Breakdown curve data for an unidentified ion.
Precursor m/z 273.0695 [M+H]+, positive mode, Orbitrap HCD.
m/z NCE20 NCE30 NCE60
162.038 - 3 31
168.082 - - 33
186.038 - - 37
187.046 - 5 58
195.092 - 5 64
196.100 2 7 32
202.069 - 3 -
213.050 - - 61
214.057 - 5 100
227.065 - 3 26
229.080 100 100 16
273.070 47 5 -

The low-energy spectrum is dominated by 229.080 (C13H13N2S+), the high-energy spectrum by 214.057 (C12H10N2S+).
FORMULA: C14H12N2O2S
SMILES: Cc1cc(C)c2c(-n3cccc3)c(C(=O)O)sc2n1
